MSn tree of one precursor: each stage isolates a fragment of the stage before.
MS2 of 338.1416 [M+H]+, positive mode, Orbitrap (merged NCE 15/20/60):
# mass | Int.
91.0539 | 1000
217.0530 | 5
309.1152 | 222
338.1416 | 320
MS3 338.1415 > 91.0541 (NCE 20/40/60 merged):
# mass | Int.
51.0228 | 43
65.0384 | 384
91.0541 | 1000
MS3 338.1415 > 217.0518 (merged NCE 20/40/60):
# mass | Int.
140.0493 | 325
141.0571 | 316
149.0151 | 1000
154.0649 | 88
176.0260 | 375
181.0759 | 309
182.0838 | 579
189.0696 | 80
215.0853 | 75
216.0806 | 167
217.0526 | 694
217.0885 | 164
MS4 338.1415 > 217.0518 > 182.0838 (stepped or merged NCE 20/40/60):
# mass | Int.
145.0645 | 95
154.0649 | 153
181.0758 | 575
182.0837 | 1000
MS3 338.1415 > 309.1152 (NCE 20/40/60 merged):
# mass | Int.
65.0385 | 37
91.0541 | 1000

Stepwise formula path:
C20H21ClN3+ -(C13H14ClN3)-> C7H7+
C20H21ClN3+ -(C8H11N)-> C12H10ClN2+ -(Cl)-> C12H10N2+
C20H21ClN3+ -(CH3N)-> C19H18ClN2+
Q: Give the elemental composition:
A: C20H20ClN3
Q: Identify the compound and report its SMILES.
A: Clc1ccc(-c2nn(Cc3ccccc3)c3c2CCNCC3)cc1
